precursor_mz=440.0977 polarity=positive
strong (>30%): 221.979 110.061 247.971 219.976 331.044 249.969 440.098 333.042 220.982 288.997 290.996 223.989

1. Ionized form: [M+H]+
2. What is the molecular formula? C22H22BrN3O2
3. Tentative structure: Cc1ccc(OC2CCN(C(=O)c3cc(C)nc4ccc(Br)cc34)CC2)nc1
4. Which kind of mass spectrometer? Bruker timsTOF Pro 2
5. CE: stepped 20/40/60 eV
6. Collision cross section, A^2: 207.1
